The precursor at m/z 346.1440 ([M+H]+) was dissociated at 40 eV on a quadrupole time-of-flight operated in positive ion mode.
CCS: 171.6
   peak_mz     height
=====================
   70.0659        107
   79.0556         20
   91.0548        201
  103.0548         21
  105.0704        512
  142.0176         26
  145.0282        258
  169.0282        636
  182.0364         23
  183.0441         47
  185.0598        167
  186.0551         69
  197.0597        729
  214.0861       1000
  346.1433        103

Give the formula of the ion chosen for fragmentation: C17H21ClN5O+
Give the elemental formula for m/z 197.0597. C8H10ClN4+
Which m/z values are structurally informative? 91.0548 = benzyl/tropylium; 70.0659 = pyrrolinium (proline/pyrrolidine immonium)
Q: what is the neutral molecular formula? C17H20ClN5O
Output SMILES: Nc1ncnc(NC2CCN(C(=O)CCc3ccccc3)C2)c1Cl
